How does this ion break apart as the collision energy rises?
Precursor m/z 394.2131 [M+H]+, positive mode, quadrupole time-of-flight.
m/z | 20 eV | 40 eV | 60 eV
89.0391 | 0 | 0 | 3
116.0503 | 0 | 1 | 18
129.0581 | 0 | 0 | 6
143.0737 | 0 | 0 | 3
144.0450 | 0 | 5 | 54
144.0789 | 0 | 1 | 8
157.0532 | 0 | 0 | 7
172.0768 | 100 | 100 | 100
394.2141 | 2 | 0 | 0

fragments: 172.0768 C11H10NO+, 144.0450 C9H6NO+, 116.0503 C8H6N+
formula: C23H27N3O3
smiles: CCn1cc(C(=O)N2CCC(NC(=O)c3cc(C)oc3C)CC2)c2ccccc21
